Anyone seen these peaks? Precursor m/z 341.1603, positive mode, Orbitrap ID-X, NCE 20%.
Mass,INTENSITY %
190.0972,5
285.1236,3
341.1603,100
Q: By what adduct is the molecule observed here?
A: [M+H]+
Q: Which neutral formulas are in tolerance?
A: C14H25FO8 (-0.9 ppm), C18H20N4O3 (-1.5 ppm), C17H24O7 (+2.4 ppm), C11H17FN10O2 (+3.0 ppm); 28 CHNOPSFCl formulas within 5 ppm
Q: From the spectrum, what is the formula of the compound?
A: C18H20N4O3
Q: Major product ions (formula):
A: 190.0972 C10H12N3O+
Q: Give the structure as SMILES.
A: COc1ccc(NC(=O)Cn2c(C)cc(-c3nnc(C)o3)c2C)cc1
Q: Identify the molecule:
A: 2-[2,5-dimethyl-3-(5-methyl-1,3,4-oxadiazol-2-yl)-1H-pyrrol-1-yl]-N-(4-methoxyphenyl)acetamide
